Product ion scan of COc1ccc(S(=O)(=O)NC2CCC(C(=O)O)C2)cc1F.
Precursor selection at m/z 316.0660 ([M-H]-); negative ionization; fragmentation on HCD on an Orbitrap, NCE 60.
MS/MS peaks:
major (>30%) at m/z 125.0277	188.9895.
moderate (5-30%) at m/z 126.0117	137.0402	204.0129.
minor (<5%) at m/z 63.9619	64.9698	110.0169	111.0247	164.0512.
